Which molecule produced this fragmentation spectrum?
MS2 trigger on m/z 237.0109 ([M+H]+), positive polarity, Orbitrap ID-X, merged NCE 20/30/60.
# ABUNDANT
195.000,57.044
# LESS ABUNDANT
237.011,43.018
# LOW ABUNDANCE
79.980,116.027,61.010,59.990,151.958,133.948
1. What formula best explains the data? C5H8N4O3S2
2. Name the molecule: methazolamide
3. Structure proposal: CC(=O)N=c1sc(S(N)(=O)=O)nn1C
